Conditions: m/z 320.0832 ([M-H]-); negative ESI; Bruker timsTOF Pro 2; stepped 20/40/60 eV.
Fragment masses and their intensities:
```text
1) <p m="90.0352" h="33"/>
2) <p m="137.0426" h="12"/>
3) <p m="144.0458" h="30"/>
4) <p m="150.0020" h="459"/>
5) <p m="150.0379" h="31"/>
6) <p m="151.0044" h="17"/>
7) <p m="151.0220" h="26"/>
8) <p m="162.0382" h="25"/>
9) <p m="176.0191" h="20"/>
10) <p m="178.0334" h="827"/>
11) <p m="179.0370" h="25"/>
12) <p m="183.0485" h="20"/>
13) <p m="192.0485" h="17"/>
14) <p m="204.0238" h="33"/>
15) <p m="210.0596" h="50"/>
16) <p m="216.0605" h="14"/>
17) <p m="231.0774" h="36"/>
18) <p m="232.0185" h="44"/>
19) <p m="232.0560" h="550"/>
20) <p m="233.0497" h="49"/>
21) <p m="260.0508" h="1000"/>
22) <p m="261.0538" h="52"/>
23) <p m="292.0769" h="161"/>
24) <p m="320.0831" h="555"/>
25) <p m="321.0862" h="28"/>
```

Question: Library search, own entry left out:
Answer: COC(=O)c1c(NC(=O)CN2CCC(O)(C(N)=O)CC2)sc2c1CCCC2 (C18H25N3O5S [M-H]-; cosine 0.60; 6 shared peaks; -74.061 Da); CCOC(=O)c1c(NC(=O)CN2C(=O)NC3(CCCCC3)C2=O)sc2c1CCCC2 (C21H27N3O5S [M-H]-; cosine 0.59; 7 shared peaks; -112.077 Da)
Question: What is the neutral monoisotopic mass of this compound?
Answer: 321.0896
Question: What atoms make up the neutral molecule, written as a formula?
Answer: C13H15N5O3S
Question: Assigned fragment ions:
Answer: 233.0497 C10H9N4OS-; 210.0596 C10H12NO2S-; 178.0334 C9H8NOS-; 150.0379 C8H8NS-; 150.0020 C7H4NOS-
Question: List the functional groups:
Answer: ester, amide, methoxy, thiophene
Question: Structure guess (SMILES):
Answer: COC(=O)c1c(NC(=O)Cn2cnnn2)sc2c1CCCC2
